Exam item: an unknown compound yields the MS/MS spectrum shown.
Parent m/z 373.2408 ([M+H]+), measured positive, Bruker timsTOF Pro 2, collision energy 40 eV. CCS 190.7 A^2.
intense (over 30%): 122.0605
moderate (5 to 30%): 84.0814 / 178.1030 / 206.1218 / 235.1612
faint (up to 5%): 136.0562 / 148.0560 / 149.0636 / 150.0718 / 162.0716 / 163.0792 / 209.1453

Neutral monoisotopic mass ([M+H]+): 373.2408 - 1.0073 = 372.2335 Da
Entry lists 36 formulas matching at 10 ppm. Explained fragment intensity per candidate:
C18H30F2N4O2 -0.4 ppm, 98%
C21H29FN4O +2.6 ppm, 100%
C16H32N6O2S +7.5 ppm, 99%
Top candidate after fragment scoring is C21H29FN4O at +2.6 ppm with RDBE 9.
Assign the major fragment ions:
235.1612 C14H20FN2+, loss of C7H10N2O
206.1218 C12H15FN2+, loss of C9H15N2O
178.1030 C11H13FN+, loss of C10H17N3O
122.0605 C7H8NO+, loss of C14H22FN3
84.0814 C5H10N+, loss of C16H20FN3O
Fragmentation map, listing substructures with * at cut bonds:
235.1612 *C(C)c1cc(F)ccc1N1CCN(CC)CC1
206.1218 *c1cc(F)ccc1N1CCN(CC)CC1
122.0605 *C(=O)c1ccn(C)c1C
These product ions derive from CCN1CCN(c2ccc(F)cc2C(C)NC(=O)c2ccn(C)c2C)CC1, molecular formula C21H29FN4O.
